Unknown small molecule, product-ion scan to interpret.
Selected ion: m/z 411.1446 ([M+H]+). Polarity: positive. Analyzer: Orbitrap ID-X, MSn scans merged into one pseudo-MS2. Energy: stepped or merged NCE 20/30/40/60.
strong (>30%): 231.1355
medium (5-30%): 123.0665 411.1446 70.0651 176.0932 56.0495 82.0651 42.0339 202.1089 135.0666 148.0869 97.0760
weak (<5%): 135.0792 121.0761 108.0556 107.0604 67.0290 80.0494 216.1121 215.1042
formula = C19H19ClN8O
smiles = Cc1nc2cncc(N3CCN(Cc4nc5ccc(Cl)cc5c(=O)[nH]4)CC3)n2n1
